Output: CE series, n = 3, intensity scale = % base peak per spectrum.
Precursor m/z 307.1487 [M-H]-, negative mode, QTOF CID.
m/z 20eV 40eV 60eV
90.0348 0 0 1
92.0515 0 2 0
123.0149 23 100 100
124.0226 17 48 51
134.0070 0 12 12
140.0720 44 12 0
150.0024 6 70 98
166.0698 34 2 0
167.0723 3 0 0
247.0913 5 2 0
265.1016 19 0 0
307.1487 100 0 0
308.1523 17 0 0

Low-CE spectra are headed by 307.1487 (C16H23N2O2S-); high-CE spectra are headed by 123.0149 (C6H5NS-).
FORMULA: C16H24N2O2S
SMILES: CC(C)Sc1ccccc1NC(=O)CNC(=O)C(C)(C)C
NAME: 2,2-dimethyl-N-({[2-(propan-2-ylsulfanyl)phenyl]carbamoyl}methyl)propanamide
